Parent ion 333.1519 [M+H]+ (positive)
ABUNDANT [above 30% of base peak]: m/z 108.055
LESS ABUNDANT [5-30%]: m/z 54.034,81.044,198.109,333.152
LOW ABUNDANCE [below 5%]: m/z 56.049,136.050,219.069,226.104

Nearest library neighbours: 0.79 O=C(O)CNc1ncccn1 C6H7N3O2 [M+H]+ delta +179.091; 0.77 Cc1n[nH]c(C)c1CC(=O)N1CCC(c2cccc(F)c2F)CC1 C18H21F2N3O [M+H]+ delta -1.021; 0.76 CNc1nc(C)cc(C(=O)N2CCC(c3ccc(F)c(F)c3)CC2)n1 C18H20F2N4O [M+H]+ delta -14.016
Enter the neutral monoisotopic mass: 332.1449
Formula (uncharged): C17H18F2N4O
Interpreted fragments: 198.109 C11H14F2N+, 108.055 C5H6N3+, 81.044 C4H5N2+, 54.034 C3H4N+
Give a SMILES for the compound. O=C(C1NCc2[nH]ncc21)N1CCC(c2cccc(F)c2F)CC1
MS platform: Orbitrap ID-X
Collision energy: NCE 20/30/60 merged
